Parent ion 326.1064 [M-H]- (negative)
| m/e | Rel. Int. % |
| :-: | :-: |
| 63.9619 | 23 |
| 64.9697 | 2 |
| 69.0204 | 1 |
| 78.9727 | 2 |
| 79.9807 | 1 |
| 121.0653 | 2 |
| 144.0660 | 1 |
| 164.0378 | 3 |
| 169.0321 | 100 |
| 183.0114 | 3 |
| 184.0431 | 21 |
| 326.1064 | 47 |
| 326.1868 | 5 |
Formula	C15H21NO5S
Fragments	184.0431 C8H10NO2S-, 169.0321 C8H9O2S-, 63.9619 O2S-
Smiles	CCc1ccccc1S(=O)(=O)NC(CC1CCOC1)C(=O)O
Instrument	Orbitrap ID-X
Collision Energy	NCE 20/30/60 merged
